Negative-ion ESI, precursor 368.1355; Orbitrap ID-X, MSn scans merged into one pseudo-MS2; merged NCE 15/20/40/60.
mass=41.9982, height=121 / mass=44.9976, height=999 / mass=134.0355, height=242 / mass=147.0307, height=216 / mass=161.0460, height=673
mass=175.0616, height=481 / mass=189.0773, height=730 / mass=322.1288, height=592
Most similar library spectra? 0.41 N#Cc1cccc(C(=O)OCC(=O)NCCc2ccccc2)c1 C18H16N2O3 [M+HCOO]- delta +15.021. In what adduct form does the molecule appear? [M+HCOO]-. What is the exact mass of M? 323.1382. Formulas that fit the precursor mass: C16H21NO6 (+1.3 ppm), C17H25NOS2 (-1.4 ppm), C17H17N5O2 (-2.9 ppm), C10H22F4N3O2P (-4.0 ppm), C15H16F3N5 (+4.7 ppm); 18 CHNOPSFCl formulas within 5 ppm. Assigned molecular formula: C17H17N5O2. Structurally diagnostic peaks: 41.9982 = cyanate. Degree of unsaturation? 12. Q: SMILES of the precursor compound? C1Cc2nc3ncn(CC(=O)NCc4ccccc4)c(=O)c3n2C1. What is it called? N-benzyl-2-(4-oxo-4,6,7,8-tetrahydro-3H-pyrrolo[2,1-f]purin-3-yl)acetamide.
